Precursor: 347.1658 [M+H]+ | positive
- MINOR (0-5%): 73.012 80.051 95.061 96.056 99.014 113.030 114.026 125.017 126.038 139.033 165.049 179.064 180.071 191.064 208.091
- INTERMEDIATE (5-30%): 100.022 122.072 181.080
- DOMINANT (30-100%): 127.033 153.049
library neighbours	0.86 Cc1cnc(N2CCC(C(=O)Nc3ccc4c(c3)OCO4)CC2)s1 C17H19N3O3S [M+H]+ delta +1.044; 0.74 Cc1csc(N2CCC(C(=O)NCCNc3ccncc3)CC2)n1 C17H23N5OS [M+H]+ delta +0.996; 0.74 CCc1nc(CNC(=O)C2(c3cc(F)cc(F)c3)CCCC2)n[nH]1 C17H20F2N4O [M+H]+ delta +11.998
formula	C16H22N6OS
fragments	181.080 C9H13N2S+, 179.064 C9H11N2S+, 165.049 C8H9N2S+, 153.049 C7H9N2S+, 127.033 C5H7N2S+, 126.038 C6H8NS+, 122.072 C6H8N3+, 100.022 C4H6NS+
smiles	s1cc(C)nc1N1CCC(C(=O)NCCNc2ncccn2)CC1
instrument	Bruker timsTOF Pro 2
collision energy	60 eV
ccs	171.4
